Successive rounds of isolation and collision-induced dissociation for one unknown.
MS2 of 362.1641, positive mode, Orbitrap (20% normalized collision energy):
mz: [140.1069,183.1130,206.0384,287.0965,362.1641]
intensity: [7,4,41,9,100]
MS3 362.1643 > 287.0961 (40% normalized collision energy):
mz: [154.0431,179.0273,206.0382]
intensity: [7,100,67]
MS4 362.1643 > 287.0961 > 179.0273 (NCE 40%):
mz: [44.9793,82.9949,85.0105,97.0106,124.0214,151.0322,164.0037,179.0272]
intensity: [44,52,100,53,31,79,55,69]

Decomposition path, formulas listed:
C17H24N5O2S+ -(C3H9NO)-> C14H15N4OS+
So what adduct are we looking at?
[M+H]+
Which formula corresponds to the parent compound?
C17H23N5O2S
Deduced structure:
CCc1csc(-n2cc(C(=O)N3CCC4OCCN(C)C4C3)cn2)n1
